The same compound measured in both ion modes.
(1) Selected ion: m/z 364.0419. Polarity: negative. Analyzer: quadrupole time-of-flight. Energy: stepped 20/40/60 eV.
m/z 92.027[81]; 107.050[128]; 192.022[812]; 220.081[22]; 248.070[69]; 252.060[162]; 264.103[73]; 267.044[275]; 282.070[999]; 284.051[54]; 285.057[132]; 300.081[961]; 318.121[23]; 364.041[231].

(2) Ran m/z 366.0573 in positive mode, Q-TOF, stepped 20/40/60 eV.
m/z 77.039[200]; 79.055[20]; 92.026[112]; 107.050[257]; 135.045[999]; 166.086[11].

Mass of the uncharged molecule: 365.0492 from 364.0419 as [M-H]-, 365.0500 from 366.0573 as [M+H]+.
FORMULA: C17H16ClNO4S
FRAGMENTS: from the [M+H]+ precursor, 135.045 C8H7O2+; 107.050 C7H7O+; 77.039 C6H5+
SMILES: COc1cccc(C(=O)N(C)C2CS(=O)(=O)c3ccc(Cl)cc32)c1
